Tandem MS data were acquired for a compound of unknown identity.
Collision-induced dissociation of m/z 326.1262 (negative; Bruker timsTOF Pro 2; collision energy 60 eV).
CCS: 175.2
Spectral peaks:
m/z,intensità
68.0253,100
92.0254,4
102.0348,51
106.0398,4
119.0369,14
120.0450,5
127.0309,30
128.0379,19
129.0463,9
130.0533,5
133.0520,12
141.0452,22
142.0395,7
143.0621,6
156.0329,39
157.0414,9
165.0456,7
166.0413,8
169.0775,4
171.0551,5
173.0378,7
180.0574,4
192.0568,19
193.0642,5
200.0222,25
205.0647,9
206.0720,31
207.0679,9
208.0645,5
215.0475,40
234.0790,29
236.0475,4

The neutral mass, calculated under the [M-H]- assumption, is 326.1262 + 1.0073 = 327.1335 Da.
Of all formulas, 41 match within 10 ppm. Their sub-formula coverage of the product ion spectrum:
C16H17N5O3 +1.0 ppm, 100%
C10H18N9O2P +4.2 ppm, 94%
C14H14FN9 -6.6 ppm, 94%
Formula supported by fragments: C16H17N5O3, +1.0 ppm, RDBE 11.
Assign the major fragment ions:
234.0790 C13H8N5-, loss of C3H8O3
215.0475 C11H7N2O3-, loss of C5H9N3
157.0414 C9H5N2O-, loss of C7H11N3O2
143.0621 C9H7N2-, loss of C7H9N3O3
141.0452 C9H5N2-, loss of C7H11N3O3
119.0369 C5H3N4-, loss of C11H13NO3
68.0253 C2H2N3-, loss of C14H14N2O3
Matched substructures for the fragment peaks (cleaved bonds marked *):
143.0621 *Nc1c(*)n(C)c2ccccc12
141.0452 *Nc1c(*)n(C)c2ccccc12
68.0253 *n1cncn1
The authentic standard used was methyl 1-methyl-3-[2-(1H-1,2,4-triazol-1-yl)propanamido]-1H-indole-2-carboxylate, C16H17N5O3, SMILES COC(=O)c1c(NC(=O)C(C)n2cncn2)c2ccccc2n1C.
